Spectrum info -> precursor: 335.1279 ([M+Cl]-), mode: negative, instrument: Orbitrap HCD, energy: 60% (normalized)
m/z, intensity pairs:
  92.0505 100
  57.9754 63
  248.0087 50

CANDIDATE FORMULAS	C16H20N4O2 (-0.4 ppm), C13H24ClF3N2 (+1.6 ppm), C11H21ClN8 (+2.4 ppm), C11H23F3N4S (-3.5 ppm), C11H20F4N4O (+3.9 ppm); 15 CHNOPSFCl formulas within 5 ppm
FORMULA	C16H20N4O2
FRAGMENTS	92.0505 C6H6N-
SMILES	O=C(Nc1ccccc1)Nc1cnn(CC2CCOCC2)c1
